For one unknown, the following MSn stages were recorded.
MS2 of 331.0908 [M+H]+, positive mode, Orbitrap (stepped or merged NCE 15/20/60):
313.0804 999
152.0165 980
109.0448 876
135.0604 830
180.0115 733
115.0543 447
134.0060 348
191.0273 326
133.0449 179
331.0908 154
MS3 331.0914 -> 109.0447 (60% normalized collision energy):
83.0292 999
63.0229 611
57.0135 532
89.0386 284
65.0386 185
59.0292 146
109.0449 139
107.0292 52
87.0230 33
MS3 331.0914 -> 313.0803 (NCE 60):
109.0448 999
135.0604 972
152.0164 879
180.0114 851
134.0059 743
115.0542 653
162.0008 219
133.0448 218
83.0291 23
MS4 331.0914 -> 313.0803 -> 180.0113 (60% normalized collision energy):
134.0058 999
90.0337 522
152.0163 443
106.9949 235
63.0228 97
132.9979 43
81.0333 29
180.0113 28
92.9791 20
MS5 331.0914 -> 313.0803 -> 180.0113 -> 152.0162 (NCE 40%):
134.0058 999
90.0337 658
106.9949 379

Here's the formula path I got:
C17H16FN2O2S+ -(C10H10N2O2S)-> C7H6F+
C17H16FN2O2S+ -(H2O)-> C17H14FN2OS+
Q: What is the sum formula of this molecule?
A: C17H15FN2O2S
Q: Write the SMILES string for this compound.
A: Fc1ccc(C(CO)CNC(=O)c2nsc3ccccc23)cc1
